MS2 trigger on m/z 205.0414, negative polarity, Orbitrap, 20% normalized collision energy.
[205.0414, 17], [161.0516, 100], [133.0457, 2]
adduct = [M-H]-
candidate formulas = C7H11ClF4 (+0.7 ppm), C5H8ClFN6 (+1.8 ppm), C10H7FN2O2 (-2.3 ppm), C13H6N2O (+3.2 ppm), C11H11O2P (-4.8 ppm)
formula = C10H7FN2O2
fragments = 161.0516 C9H6FN2-
neutral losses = CO2 (carbon dioxide) to 161.0516
smiles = O=C(O)c1cn[nH]c1-c1ccc(F)cc1
